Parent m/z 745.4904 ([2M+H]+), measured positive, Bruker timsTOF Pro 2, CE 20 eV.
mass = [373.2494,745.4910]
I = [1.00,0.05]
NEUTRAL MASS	372.2413
FORMULA	C22H32N2O3
PRECURSOR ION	C44H65N4O6+
FRAGMENTS	373.2494 C22H33N2O3+
